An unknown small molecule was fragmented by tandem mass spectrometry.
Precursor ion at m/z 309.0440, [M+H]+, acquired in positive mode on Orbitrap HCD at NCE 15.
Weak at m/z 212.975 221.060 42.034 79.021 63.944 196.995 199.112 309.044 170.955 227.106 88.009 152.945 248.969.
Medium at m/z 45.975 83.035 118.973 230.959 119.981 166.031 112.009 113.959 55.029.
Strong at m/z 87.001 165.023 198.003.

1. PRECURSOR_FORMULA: C8H9N10S2+
2. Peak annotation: 112.009 C4H4N2S+, 83.035 C2H3N4+
3. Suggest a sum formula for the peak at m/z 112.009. C4H4N2S+
4. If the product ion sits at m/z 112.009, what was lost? C4H5N8S
5. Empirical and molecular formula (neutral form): C8H8N10S2
6. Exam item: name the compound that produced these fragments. 3,6-bis[(1-methyl-1H-tetraazol-5-yl)sulfanyl]pyridazine
7. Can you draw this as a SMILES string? Cn1nnnc1Sc1ccc(Sc2nnnn2C)nn1
